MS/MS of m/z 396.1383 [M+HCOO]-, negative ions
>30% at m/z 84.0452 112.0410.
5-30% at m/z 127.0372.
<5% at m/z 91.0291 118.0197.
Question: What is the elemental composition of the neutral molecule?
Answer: C17H19F2N3O3
Question: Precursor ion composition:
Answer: C18H20F2N3O5-
Question: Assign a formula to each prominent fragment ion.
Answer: 127.0372 C7H5F2-; 112.0410 C5H6NO2-; 84.0452 C4H6NO-
Question: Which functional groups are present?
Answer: amide, lactam, benzene ring, aryl fluoride
Question: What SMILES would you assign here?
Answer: CNC(=O)C1CC(=O)N(C2CN(C(=O)Cc3cc(F)ccc3F)C2)C1
Question: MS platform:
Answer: Bruker timsTOF Pro 2
Question: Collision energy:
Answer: 60 eV
Question: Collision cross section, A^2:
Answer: 190.9
